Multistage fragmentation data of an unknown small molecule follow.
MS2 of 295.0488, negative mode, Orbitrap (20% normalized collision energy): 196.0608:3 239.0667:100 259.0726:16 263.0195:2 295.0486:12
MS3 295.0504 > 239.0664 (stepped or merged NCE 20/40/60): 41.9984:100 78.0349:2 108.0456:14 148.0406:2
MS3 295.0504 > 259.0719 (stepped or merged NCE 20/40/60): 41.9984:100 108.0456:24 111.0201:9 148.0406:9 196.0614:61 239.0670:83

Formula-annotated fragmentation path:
C10H13ClFN2O5- -(ClFH2)-> C10H11N2O5-
C10H13ClFN2O5- -(ClH)-> C10H12FN2O5-
Q: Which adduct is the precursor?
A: [M+Cl]-
Q: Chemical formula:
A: C10H13FN2O5
Q: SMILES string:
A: c1cc(=O)[nH]c(=O)n1C1OC(CO)C(O)C1(C)F
